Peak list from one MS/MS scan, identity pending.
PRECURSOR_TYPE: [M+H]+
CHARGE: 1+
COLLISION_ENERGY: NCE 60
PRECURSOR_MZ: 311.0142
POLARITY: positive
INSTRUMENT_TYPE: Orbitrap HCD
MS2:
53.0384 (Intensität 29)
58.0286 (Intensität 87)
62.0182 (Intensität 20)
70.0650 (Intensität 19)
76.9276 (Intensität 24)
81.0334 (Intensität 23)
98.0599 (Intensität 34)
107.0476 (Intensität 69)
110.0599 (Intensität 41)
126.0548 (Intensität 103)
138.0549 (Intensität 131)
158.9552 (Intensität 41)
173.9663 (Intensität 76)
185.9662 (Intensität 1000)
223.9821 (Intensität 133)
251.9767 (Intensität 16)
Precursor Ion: C11H12BrN4O2+
Formula: C11H11BrN4O2
Rdbe: 8
Groups: imide, pyrrolidine, pyrimidine, aryl bromide
Smiles: c1nc(N2CC3C(=O)N(C)C(=O)C3C2)ncc1Br
